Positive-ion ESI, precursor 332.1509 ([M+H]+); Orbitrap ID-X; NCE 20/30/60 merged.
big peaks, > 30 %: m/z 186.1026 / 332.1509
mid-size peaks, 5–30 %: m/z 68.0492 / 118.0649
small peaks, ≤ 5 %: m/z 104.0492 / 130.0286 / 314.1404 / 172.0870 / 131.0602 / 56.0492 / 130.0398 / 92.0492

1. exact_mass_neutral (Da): 331.1433
2. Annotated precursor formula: C19H18N5O+
3. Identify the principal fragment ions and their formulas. 186.1026 C11H12N3+; 118.0649 C8H8N+; 104.0492 C7H6N+
4. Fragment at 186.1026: C11H12N3+
5. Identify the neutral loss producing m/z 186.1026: C8H6N2O
6. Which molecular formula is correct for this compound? C19H17N5O
7. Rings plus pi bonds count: 14
8. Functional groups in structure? amide; nitrile; benzene ring
9. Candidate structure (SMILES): Cn1c(CCNC(=O)c2cccc(C#N)c2)nnc1-c1ccccc1
